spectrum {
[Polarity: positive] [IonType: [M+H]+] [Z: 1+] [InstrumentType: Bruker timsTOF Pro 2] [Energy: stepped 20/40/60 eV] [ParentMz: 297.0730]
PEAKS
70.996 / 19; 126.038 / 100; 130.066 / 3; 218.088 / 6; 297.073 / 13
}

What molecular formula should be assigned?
C13H16N2O2S2
Proposed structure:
CCc1nc(CNc2ccccc2S(C)(=O)=O)cs1
Name:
N-[(2-ethyl-1,3-thiazol-4-yl)methyl]-2-methanesulfonylaniline
